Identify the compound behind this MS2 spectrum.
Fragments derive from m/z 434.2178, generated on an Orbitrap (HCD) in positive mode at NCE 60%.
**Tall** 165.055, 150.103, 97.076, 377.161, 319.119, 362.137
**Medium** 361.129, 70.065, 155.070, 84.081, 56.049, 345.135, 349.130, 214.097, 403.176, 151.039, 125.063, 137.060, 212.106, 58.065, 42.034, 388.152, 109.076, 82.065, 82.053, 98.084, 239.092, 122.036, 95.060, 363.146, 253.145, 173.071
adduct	[M+H]+
formula	C24H27N5O3
smiles	COc1cc(OC)cc(C(=O)Nc2ccc(-c3ccc(N4CCN(C)CC4)nn3)cc2)c1
